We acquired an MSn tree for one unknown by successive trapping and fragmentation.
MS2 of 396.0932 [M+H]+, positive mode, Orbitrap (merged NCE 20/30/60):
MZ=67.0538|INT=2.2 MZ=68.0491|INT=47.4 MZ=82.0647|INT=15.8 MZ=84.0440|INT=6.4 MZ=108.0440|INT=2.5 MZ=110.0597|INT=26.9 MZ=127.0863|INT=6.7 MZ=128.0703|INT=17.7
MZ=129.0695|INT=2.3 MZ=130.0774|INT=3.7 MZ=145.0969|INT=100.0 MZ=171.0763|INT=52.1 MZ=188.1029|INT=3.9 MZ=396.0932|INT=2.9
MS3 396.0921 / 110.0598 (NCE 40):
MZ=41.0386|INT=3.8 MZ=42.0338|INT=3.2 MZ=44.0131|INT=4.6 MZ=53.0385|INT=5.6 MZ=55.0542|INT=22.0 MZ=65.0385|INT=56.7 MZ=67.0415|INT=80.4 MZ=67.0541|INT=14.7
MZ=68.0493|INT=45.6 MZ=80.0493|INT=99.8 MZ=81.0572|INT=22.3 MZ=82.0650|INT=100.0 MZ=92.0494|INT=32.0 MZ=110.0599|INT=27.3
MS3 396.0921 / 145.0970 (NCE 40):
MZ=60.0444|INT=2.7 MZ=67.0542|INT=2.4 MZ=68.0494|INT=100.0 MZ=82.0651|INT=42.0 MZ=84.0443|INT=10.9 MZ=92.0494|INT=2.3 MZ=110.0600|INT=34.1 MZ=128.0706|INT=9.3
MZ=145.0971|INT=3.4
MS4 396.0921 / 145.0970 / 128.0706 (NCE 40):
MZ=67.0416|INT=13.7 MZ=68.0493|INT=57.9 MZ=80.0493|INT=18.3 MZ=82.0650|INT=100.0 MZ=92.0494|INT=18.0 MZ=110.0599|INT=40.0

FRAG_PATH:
C17H23BrN3O3+, minus C11H15BrN2O2 gives C6H8NO+
C17H23BrN3O3+, minus C11H10BrNO gives C6H13N2O2+, minus H3N gives C6H10NO2+
1. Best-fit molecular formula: C17H22BrN3O3
2. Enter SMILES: NC(=O)CC1CN(C(=O)NCC2(c3cccc(Br)c3)CC2)CC1O
